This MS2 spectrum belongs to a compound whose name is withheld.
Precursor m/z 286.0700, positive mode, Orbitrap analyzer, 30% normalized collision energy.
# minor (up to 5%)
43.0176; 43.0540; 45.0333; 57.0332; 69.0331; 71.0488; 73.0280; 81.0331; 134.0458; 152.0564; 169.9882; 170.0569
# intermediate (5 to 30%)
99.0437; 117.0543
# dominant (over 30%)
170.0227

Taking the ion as [M+H]+, the neutral mass is 286.0700 - 1.0073 = 285.0627 Da.
Neutral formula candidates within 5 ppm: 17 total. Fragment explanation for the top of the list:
C9H12N5O4P +0.1 ppm, 100%
C10H12ClN5O3 -0.5 ppm, 100%
C8H8FN7O4 +1.9 ppm, 100%
Tie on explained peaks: C10H12ClN5O3 vs C9H12N5O4P. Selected C10H12ClN5O3 at -0.5 ppm, RDBE 7.
Interpretation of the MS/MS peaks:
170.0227 C5H5ClN5+, loss of C5H8O3
117.0543 C5H9O3+, loss of C5H4ClN5
99.0437 C5H7O2+, loss of C5H6ClN5O
73.0280 C3H5O2+, loss of C7H8ClN5O
What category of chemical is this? Nucleosides, nucleotides, and analogues > Purine nucleosides > Purine 2-deoxyribonucleosides
Top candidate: Cladribine, C10H12ClN5O3, SMILES Nc1nc(Cl)nc2c1ncn2C1CC(O)C(CO)O1
